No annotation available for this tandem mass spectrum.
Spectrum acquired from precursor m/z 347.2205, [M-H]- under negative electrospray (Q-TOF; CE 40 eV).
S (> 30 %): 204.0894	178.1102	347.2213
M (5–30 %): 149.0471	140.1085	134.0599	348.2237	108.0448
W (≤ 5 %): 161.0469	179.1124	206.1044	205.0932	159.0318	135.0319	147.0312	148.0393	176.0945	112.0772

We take [M-H]-, so the intact neutral weighs 347.2205 + 1.0073 = 348.2278 Da.
Accurate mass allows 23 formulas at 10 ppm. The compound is C17H28N6O2 (+1.2 ppm, 7 rings plus double bonds).
Which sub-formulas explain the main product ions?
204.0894 C9H10N5O-, loss of C8H17NO
178.1102 C8H12N5-, loss of C9H15NO2
161.0469 C7H5N4O-, loss of C10H22N2O
149.0471 C6H5N4O-, loss of C11H22N2O
140.1085 C8H14NO-, loss of C9H13N5O
134.0599 C8H8NO-, loss of C9H19N5O
108.0448 C6H6NO-, loss of C11H21N5O
Substructures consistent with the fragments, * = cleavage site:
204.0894 *C(=O)Nc1cnc(N2CCNCC2)nc1
178.1102 *Nc1cnc(N2CCNCC2)nc1
140.1085 *N1CCCC(CCO)CC1
Spectrum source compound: O=C(Nc1cnc(N2CCNCC2)nc1)N1CCCC(CCO)CC1, C17H28N6O2.
